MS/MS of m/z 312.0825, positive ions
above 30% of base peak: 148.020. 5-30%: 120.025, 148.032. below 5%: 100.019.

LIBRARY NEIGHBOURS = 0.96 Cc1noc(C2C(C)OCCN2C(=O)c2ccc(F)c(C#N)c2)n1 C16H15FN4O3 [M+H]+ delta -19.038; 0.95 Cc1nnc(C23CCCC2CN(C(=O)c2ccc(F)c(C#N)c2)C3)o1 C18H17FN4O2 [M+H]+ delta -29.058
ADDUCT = [M+H]+
FORMULA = C13H14FN3O3S
SMILES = CNS(=O)(=O)C1CCN(C(=O)c2ccc(F)c(C#N)c2)C1
INSTRUMENT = Bruker timsTOF Pro 2
COLLISION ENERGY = 40 eV
CCS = 170.6
